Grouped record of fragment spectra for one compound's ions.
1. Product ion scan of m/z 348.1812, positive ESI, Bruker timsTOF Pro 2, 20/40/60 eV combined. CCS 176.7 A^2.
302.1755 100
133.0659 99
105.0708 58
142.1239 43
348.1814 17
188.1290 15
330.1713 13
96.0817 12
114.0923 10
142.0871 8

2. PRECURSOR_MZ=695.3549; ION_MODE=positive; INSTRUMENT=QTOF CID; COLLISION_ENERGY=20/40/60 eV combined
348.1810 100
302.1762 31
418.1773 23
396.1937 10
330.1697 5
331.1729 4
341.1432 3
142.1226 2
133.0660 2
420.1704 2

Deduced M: 347.1739 from 348.1812 as [M+H]+, 347.1738 from 695.3549 as [2M+H]+.
formula	C19H25NO5
fragments	from the [2M+H]+ precursor, 348.1810 C19H26NO5+, 330.1697 C19H24NO4+, 302.1762 C18H24NO3+
smiles	CCOC1CC(NC(=O)C2CCOc3ccccc32)(C(=O)O)C1(C)C
name	1-(3,4-dihydro-2H-1-benzopyran-4-amido)-3-ethoxy-2,2-dimethylcyclobutane-1-carboxylic acid
